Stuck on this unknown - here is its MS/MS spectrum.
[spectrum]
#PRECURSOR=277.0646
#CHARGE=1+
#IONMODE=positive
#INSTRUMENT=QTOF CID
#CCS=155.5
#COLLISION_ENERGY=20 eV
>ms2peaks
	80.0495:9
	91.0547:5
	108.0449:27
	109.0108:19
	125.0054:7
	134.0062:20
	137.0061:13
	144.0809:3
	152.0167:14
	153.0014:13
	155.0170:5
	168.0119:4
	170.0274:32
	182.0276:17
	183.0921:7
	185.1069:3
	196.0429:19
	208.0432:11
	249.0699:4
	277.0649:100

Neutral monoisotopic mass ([M+H-CH3OH]+): 277.0646 + 31.0189 = 308.0835 Da
Candidates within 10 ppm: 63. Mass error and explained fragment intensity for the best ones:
C12H10F2N6O2 +0.7 ppm, 58%
C14H16N2O4S +1.5 ppm, 96%
C11H17FN2O5S -2.2 ppm, 89%
C9H17ClN6O2S +4.3 ppm, 91%
C8H17N6O3PS +4.8 ppm, 89%
Of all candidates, C14H16N2O4S explains the product ions best (+1.5 ppm, RDBE 8).
Here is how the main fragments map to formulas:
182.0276 C8H8NO2S+, loss of C5H5NO
170.0274 C7H8NO2S+, loss of C6H5NO
153.0014 C7H5O2S+, loss of C6H8N2O
152.0167 C7H6NOS+, loss of C6H7NO2
137.0061 C7H5OS+, loss of C6H8N2O2
109.0108 C6H5S+, loss of C7H8N2O3
108.0449 C6H6NO+, loss of C7H7NO2S
Observed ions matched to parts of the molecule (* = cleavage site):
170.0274 *Cc1ccccc1S(=O)(=O)N*
153.0014 *Cc1ccccc1S(*)(=O)=O
108.0449 *c1nocc1C1CC1
We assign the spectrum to N-(4-cyclopropyl-1,2-oxazol-3-yl)-2-(methoxymethyl)benzene-1-sulfonamide, formula C14H16N2O4S, SMILES COCc1ccccc1S(=O)(=O)Nc1nocc1C1CC1.
